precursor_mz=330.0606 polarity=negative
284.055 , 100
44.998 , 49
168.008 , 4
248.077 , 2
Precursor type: [M+HCOO]-
Anyone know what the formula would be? C10H12ClN5O3
Composition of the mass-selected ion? C11H13ClN5O5-
What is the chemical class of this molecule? Purine 2-deoxyribonucleosides
Write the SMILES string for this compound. Nc1nc(Cl)nc2c1ncn2C1CC(O)C(CO)O1
Name: Cladribine
Instrument: Orbitrap ID-X
Which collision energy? 20% (normalized)
